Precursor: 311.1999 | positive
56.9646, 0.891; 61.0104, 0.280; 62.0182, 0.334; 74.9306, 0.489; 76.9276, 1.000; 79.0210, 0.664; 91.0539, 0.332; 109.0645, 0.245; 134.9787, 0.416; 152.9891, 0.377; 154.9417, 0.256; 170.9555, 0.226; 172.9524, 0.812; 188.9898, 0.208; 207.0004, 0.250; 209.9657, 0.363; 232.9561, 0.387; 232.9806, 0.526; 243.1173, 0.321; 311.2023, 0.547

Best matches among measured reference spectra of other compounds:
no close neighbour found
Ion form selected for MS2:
[M+H]+
Neutral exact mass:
310.1933
Formulas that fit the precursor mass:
C16H26F4O (+2.1 ppm), C21H26O2 (-2.1 ppm), C12H28FN4O2P (-2.5 ppm), C14H26N6S (-4.3 ppm), C15H31ClO4 (+5.0 ppm); 11 CHNOPSFCl formulas within 5 ppm
Formula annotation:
C21H26O2
For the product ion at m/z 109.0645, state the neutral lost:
C14H18O
Can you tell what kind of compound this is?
Steroids and steroid derivatives / Estrane steroids
Proposed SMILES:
C#CC1(O)C=CC2C3CCC4=CC(=O)CCC4C3CCC21CC
Name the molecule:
Gestodene
Instrument:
Orbitrap ID-X
Collision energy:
merged NCE 20/30/60
